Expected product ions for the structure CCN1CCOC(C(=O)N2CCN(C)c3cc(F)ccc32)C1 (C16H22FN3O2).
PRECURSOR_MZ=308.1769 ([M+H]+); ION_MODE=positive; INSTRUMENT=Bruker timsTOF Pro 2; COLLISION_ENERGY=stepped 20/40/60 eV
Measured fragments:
strong (>30%): 84.081 [C5H10N+] 114.092 [C6H12NO+] 308.178 [C16H23FN3O2+]
medium (5-30%): 86.097 [C5H12N+] 165.083 [C9H10FN2+] 166.091 [C9H11FN2+]
weak (<5%): 151.067 [C8H8FN2+] 163.124 204.060
